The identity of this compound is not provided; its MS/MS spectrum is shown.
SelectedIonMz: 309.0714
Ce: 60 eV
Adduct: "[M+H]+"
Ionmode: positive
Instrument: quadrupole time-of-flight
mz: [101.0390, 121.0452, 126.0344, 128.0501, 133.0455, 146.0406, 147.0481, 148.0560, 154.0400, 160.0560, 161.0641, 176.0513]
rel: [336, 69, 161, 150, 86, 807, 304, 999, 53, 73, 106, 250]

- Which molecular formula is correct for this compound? C14H13FN2O3S
- Resolved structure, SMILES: O=C(c1cnc2ccc(F)cc2c1)N1CCS(=O)(=O)CC1
- Title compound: 4-(6-fluoroquinoline-3-carbonyl)-1lambda6-thiomorpholine-1,1-dione
